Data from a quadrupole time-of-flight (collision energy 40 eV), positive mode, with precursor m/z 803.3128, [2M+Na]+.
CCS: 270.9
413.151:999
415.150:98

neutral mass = 390.1613
formula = C20H26N2O4S
